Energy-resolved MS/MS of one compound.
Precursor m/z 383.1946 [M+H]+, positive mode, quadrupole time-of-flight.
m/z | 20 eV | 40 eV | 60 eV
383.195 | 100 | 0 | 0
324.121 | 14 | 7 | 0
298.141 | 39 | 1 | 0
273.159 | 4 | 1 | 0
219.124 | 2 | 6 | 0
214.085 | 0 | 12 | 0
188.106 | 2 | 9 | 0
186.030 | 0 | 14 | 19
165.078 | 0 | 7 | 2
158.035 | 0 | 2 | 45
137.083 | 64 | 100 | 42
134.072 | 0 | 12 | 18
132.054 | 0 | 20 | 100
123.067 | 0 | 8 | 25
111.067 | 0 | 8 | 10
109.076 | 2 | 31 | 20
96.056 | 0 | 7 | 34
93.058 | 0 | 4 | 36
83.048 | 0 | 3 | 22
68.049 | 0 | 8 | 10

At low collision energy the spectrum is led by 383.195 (C18H23N8O2+); at high energy, 132.054 (C7H6N3+) takes over.
FORMULA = C18H22N8O2
SMILES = CC(C)NC(=O)Nc1ccc(-c2noc(C3Cn4cnnc4CN3C)n2)cc1
